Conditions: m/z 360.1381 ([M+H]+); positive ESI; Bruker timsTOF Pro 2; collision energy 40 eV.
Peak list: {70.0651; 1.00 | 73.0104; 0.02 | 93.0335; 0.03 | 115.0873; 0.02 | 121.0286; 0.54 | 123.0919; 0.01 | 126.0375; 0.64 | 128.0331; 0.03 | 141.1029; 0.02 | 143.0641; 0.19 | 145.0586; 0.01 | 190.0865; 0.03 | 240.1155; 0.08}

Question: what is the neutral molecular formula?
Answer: C18H21N3O3S
Question: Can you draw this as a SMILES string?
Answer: Cc1csc(C(C)NC(=O)C2CCCN2C(=O)c2ccccc2O)n1
